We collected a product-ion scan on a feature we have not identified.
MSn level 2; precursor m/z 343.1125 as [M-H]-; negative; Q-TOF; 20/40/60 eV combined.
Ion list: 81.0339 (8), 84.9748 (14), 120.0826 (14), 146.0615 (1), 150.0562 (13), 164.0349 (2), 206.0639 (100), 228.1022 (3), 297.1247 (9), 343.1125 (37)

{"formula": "C18H20N2O3S", "smiles": "Cc1ccoc1C(=O)N1CSCC1C(=O)Nc1cccc(C)c1C"}
